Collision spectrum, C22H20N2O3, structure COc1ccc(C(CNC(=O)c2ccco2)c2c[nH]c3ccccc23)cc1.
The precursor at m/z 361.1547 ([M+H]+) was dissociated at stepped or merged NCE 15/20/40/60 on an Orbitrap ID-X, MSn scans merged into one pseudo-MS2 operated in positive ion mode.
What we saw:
64.031	5
77.038	15
92.026	13
95.013	100
95.049	8
135.044	80
136.039	18
158.072	7
173.096	6
176.071	10
201.091	17
244.097	67
